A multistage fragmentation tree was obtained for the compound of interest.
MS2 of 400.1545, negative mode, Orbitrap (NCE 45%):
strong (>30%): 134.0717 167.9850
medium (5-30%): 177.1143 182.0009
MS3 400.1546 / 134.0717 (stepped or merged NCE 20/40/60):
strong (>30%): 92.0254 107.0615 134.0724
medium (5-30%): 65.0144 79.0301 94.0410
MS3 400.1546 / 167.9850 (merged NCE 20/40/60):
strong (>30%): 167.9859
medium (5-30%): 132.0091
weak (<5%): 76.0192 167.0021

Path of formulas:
C20H23ClN5O2-, minus C13H15ClN2O2 gives C7H8N3-
C20H23ClN5O2-, minus C13H20N4 gives C7H3ClNO2-
{"adduct": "[M-H]-", "formula": "C20H24ClN5O2", "smiles": "c1(N(C2CC2)C2CCN(C(=O)Nc3cc(Cl)ccc3OC)CC2)ccncn1"}
